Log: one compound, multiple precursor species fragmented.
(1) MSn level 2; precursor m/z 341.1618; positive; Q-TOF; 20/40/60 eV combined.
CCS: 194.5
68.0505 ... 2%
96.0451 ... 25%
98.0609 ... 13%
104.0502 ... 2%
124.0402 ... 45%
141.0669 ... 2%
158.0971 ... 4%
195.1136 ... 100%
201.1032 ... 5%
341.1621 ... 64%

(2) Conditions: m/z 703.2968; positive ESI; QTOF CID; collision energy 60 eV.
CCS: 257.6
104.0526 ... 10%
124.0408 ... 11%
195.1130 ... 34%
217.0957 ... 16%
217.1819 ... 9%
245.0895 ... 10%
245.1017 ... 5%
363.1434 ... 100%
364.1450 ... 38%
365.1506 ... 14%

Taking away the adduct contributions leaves 340.1545 from 341.1618 as [M+H]+, 340.1538 from 703.2968 as [2M+Na]+.
Question: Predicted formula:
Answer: C18H20N4O3
Question: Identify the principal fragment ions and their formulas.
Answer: from the [M+H]+ precursor, 201.1032 C12H13N2O+, 195.1136 C10H15N2O2+, 124.0402 C6H6NO2+, 98.0609 C5H8NO+, 96.0451 C5H6NO+
Question: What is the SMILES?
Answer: Cc1nc(C)c(C(=O)NC(c2nc(-c3ccccc3)no2)C(C)C)o1
Question: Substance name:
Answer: 2,4-dimethyl-N-[2-methyl-1-(3-phenyl-1,2,4-oxadiazol-5-yl)propyl]-1,3-oxazole-5-carboxamide
